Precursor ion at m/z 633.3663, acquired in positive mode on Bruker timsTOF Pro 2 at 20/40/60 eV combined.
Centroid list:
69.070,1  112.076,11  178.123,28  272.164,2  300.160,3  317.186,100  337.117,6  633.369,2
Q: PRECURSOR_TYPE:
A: [2M+H]+
Q: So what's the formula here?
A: C18H24N2O3
Q: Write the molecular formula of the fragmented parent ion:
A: C36H49N4O6+
Q: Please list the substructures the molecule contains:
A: amide, lactam, methoxy, benzene ring
Q: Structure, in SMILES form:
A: COc1ccc2c(c1)CCCCN2C(=O)C1CCCCC(=O)N1
